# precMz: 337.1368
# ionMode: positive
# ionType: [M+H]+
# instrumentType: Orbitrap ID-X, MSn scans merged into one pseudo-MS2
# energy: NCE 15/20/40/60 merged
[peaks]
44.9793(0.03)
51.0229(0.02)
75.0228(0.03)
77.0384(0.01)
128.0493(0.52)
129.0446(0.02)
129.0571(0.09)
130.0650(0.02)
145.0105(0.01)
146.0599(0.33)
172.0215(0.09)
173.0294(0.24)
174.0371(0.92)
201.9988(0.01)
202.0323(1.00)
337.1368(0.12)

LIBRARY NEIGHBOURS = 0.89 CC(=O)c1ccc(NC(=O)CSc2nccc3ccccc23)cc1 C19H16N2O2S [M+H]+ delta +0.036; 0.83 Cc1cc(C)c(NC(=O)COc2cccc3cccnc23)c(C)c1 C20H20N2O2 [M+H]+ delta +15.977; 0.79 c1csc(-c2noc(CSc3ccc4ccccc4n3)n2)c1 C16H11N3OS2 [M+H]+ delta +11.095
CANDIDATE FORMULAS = C20H20N2OS (-0.3 ppm), C12H22ClFN6S (-1.2 ppm), C13H17FN8S (+4.3 ppm); 31 CHNOPSFCl formulas within 5 ppm
FORMULA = C20H20N2OS
FRAGMENTS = 202.0323 C11H8NOS+; 174.0371 C10H8NS+; 128.0493 C9H6N+
SMILES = Cc1cc(C)c(NC(=O)CSc2nccc3ccccc23)c(C)c1
NAME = 2-(1-isoquinolinylsulfanyl)-N-mesitylacetamide
